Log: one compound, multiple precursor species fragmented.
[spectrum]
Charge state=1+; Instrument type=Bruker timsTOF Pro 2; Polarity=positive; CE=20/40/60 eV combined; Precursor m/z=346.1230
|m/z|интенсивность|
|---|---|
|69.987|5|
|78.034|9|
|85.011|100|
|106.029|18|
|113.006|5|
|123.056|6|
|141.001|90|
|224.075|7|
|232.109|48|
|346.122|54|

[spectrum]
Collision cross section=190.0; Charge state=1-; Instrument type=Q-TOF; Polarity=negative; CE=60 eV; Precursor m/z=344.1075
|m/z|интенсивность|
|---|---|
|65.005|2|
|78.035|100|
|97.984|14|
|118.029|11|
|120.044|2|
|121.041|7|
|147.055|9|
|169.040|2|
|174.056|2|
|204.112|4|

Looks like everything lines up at 345.1157 from 346.1230 as [M+H]+, 345.1148 from 344.1075 as [M-H]- neutral.
What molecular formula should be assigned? C17H19N3O3S. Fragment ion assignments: from the [M-H]- precursor, 147.055 C8H7N2O-, 121.041 C6H5N2O-, 118.029 C7H4NO-, 78.035 C5H4N-. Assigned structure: c1ccc(C(=O)NC2CCN(C(=O)c3ccc(SC)o3)CC2)cn1.
